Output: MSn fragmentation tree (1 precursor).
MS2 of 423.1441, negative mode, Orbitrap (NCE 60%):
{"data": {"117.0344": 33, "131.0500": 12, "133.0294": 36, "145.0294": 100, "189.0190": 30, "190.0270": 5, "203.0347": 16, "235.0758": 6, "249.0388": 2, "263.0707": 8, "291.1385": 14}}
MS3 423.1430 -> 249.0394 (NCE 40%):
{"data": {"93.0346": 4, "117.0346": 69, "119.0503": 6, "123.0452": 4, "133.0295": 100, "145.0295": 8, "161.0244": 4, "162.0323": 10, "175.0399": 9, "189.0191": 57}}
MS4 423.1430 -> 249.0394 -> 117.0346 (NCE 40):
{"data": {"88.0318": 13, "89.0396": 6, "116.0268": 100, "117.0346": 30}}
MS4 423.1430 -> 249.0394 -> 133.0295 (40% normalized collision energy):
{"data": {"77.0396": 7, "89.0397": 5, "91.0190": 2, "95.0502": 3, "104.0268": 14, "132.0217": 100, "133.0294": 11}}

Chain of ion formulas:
C24H23O7- -(C12H14O)-> C12H9O6- -(C4H4O5)-> C8H5O-
C24H23O7- -(C12H14O)-> C12H9O6- -(C4H4O4)-> C8H5O2-
Adduct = [M-H]-
Formula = C24H24O7
Np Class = Shikimates and Phenylpropanoids > Lignans > Neolignans
Smiles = O=C1OC(Cc2ccc(O)c(CC=C(C)C)c2)(C(=O)OC)C(c2ccc(O)cc2)=C1O
Name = butyrolactone i
Main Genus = Aspergillus
